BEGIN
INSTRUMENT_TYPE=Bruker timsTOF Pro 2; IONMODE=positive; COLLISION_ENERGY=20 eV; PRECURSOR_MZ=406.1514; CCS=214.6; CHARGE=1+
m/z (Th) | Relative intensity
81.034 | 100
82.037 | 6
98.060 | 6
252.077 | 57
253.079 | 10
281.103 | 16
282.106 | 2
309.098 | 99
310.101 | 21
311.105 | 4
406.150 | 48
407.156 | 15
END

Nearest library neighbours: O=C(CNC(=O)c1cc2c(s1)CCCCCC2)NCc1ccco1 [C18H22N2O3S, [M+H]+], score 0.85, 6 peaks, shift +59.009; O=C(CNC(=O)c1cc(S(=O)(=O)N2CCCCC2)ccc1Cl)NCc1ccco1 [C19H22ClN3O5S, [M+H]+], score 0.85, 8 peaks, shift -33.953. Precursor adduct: [M+H]+. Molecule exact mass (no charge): 405.1437. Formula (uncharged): C21H19N5O4. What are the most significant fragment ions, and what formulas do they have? 309.098 C16H13N4O3+, 252.077 C14H10N3O2+, 81.034 C5H5O+. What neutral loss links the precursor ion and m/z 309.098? C5H7NO. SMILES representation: Cn1c(=O)[nH]c2ncc(-c3cccc(C(=O)NCC(=O)NCc4ccco4)c3)cc21.
